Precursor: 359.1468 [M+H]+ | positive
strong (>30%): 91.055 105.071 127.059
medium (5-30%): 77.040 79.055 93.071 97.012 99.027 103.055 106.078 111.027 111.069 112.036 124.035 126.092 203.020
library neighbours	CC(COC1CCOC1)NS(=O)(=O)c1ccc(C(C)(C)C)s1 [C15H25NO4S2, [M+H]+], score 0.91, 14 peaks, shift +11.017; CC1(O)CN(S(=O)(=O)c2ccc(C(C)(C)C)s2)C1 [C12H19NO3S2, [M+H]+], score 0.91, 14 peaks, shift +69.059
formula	C16H26N2O3S2
precursor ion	C16H27N2O3S2+
fragments	127.059 C7H11S+, 105.071 C8H9+, 93.071 C7H9+, 91.055 C7H7+, 77.040 C6H5+
smiles	CC(C)(C)c1ccc(S(=O)(=O)NCC2CN(C3CC3)CCO2)s1
instrument	Bruker timsTOF Pro 2
collision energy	60 eV
ccs	192.8
